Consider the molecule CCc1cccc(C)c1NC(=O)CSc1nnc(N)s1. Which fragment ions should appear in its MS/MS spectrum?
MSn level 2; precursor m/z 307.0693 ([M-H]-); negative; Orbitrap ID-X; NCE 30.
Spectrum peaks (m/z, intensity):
dominant: 57.9751 [CNS-]. intermediate: 66.0092; 97.9812 [C2N3S-]; 207.0712; 208.0791. minor: 41.0140; 99.9969 [C2H2N3S-]; 130.9610; 307.0682 [C13H15N4OS2-].
